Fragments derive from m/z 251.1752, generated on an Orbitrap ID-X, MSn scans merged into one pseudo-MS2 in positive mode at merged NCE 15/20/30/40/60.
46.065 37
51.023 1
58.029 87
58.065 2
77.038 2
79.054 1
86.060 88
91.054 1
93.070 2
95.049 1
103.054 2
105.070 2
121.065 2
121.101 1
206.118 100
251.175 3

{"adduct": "[M+H]+", "neutral_mass": "250.1681", "formula": "C14H22N2O2", "fragments": "206.118 C12H16NO2+, 86.060 C4H8NO+, 58.029 C2H4NO+, 46.065 C2H8N+", "neutral_losses": "C2H7N (dimethylamine or ethylamine) to 206.118", "class": "Benzenoids > Benzene and substituted derivatives > Phenoxy compounds", "groups": "tertiary amine; carbamate; benzene ring", "name": "rivastigmine", "smiles": "CCN(C)C(=O)Oc1cccc(C(C)N(C)C)c1"}
